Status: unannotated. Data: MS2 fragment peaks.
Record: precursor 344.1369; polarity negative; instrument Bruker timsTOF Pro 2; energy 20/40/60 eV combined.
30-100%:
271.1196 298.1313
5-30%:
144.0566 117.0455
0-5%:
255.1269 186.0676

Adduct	[M+HCOO]-
Formula	C15H17N5O2
Smiles	NC(=O)C1CCCN(C(=O)c2ccc(-n3cnnc3)cc2)C1
Name	1-[4-(4H-1,2,4-triazol-4-yl)benzoyl]piperidine-3-carboxamide
